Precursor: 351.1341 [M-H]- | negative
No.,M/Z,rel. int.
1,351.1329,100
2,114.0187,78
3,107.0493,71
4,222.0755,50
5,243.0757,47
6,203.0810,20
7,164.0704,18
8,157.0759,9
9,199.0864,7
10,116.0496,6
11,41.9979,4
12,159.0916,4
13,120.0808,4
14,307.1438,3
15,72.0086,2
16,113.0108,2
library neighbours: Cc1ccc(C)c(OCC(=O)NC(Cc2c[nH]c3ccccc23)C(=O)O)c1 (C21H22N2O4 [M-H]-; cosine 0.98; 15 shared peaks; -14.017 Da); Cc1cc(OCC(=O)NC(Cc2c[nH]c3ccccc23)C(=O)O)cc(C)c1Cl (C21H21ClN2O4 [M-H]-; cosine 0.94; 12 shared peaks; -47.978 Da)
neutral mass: 352.1423
formula: C20H20N2O4
fragments: 222.0755 C11H12NO4-, 114.0187 C4H4NO3-, 107.0493 C7H7O-
diagnostic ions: 41.9979 = cyanate
smiles: Cc1ccccc1OCC(=O)NC(Cc1c[nH]c2ccccc12)C(=O)O
name: 3-indol-3-yl-2-[2-(2-methylphenoxy)acetylamino]propanoic acid
instrument: Orbitrap ID-X
collision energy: NCE 20%
